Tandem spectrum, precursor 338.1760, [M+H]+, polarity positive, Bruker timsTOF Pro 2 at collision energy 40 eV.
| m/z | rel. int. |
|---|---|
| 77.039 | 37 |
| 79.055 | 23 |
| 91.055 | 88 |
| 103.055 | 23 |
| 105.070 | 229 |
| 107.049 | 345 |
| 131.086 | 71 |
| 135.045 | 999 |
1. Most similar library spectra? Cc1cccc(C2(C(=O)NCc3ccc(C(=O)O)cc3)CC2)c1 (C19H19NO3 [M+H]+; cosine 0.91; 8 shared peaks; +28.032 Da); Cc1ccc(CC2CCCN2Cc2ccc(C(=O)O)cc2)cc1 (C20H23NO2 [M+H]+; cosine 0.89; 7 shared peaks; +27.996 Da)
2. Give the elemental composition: C21H23NO3
3. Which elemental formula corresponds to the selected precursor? C21H24NO3+
4. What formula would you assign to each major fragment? 135.045 C8H7O2+; 107.049 C7H7O+; 105.070 C8H9+
5. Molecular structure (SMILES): CN(Cc1ccc(C(=O)O)cc1)C(=O)CC1CC(c2ccccc2)C1
